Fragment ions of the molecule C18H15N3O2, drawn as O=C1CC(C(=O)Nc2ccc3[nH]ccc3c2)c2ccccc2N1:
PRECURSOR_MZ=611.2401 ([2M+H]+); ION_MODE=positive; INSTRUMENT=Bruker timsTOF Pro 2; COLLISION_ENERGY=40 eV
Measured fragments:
306.1231 -- 100
133.0766 -- 95
146.0609 -- 81
288.1119 -- 11
260.1164 -- 10
174.0551 -- 9
134.0727 -- 2
Collision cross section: 234.0
